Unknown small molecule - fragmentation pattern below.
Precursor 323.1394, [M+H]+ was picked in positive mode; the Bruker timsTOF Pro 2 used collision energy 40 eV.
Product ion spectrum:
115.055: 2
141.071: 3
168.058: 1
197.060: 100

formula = C19H18N2O3
smiles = N#CCC1(O)CCN(C(=O)c2ccccc2Oc2ccccc2)C1
